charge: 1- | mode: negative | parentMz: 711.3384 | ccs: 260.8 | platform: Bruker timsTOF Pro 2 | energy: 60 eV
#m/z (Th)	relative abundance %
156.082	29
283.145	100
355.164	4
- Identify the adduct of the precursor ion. [2M-H]-
- Neutral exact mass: 356.1736
- Formula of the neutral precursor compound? C20H24N2O4
- Peak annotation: 355.164 C20H23N2O4-; 283.145 C17H19N2O2-; 156.082 C11H10N-
- What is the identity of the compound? 3-[1-(2,6-dimethylquinolin-3-yl)-N-(oxan-4-yl)formamido]propanoic acid
- Structure, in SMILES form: Cc1ccc2nc(C)c(C(=O)N(CCC(=O)O)C3CCOCC3)cc2c1
